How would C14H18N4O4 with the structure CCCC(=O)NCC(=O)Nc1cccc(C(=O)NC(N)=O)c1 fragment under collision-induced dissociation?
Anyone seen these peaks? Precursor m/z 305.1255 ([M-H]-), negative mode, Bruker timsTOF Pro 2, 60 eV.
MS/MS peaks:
ms2 = [(92.0513, 33.1, "C6H6N-"), (117.0477, 11.2, "C7H5N2-"), (117.0515, 2.1), (135.0564, 100.0, "C7H7N2O-"), (192.0778, 4.8, "C9H10N3O2-")]
CCS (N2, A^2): 179.1
